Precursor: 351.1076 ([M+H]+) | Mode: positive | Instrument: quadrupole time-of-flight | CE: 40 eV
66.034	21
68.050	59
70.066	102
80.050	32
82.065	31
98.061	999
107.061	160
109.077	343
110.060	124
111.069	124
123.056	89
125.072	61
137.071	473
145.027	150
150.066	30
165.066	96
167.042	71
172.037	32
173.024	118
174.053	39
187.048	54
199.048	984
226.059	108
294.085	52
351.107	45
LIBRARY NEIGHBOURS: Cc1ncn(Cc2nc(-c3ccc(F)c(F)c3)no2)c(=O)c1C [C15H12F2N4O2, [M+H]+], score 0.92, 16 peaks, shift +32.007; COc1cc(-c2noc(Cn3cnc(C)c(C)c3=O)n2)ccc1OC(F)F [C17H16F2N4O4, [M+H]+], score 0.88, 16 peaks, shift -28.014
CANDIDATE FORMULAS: C12H19ClN4O6 (+2.9 ppm), C10H15F5N4O4 (-2.9 ppm), C16H13F3N4O2 (+3.6 ppm), C16H21F3OS2 (+4.9 ppm), C10H23O11P (+7.2 ppm); 105 CHNOPSFCl formulas within 10 ppm
FORMULA: C16H13F3N4O2
NAME: 5,6-dimethyl-3-({3-[3-(trifluoromethyl)phenyl]-1,2,4-oxadiazol-5-yl}methyl)-3,4-dihydropyrimidin-4-one
SMILES: n1oc(Cn2cnc(C)c(C)c2=O)nc1-c1cccc(C(F)(F)F)c1
